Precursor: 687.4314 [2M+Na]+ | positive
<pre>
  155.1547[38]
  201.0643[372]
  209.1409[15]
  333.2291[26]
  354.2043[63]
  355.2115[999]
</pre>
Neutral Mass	332.2212
Formula	C18H28N4O2
Name	4-cyclopropyl-N-[(1,6-dimethyl-2-oxo-1,2-dihydropyridin-3-yl)methyl]-6-methyl-1,4-diazepane-1-carboxamide
Smiles	Cc1ccc(CNC(=O)N2CCN(C3CC3)CC(C)C2)c(=O)n1C
Instrument	Bruker timsTOF Pro 2
Collision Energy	40 eV
Ccs	264.0
